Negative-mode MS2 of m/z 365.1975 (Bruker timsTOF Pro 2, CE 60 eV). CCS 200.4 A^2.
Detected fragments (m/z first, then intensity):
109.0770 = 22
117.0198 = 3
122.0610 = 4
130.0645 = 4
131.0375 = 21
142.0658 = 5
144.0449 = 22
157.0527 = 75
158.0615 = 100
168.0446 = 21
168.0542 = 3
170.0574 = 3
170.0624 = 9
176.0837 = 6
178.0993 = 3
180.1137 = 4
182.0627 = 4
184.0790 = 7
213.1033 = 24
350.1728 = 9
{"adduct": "[M-H]-", "formula": "C21H26N4O2", "smiles": "CCc1nn(C)cc1C(=O)N1CCC(c2c[nH]c3ccc(OC)cc23)CC1"}
